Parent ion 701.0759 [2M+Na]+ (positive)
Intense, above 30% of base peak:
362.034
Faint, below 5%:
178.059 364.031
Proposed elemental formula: C14H14ClN3O3S. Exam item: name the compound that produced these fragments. 2-[(2-chlorophenyl)sulfanyl]-N-[5-(oxolan-2-yl)-1,3,4-oxadiazol-2-yl]acetamide. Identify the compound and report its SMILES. O=C(CSc1ccccc1Cl)Nc1nnc(C2CCCO2)o1. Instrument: Bruker timsTOF Pro 2. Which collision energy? stepped 20/40/60 eV. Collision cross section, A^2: 256.2.
